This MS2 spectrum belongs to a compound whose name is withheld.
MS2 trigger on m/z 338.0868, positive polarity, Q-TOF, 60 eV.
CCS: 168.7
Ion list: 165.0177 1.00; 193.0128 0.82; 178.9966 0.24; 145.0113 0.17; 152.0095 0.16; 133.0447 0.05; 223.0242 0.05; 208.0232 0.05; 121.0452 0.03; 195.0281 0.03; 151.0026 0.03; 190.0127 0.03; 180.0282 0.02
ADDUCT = [M+H]+
NEUTRAL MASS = 337.0784
PRECURSOR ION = C16H17FNO4S+
FRAGMENTS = 223.0242 C11H8FO2S+; 208.0232 C10H7FNOS+; 193.0128 C10H6FOS+; 178.9966 C9H4FOS+; 152.0095 C8H5FS+
FORMULA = C16H16FNO4S
RDBE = 9
GROUPS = ester; amide; methoxy; benzene ring; thiophene; aryl fluoride
SMILES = COC(=O)c1sc2cccc(F)c2c1CNC(=O)C1CCOC1
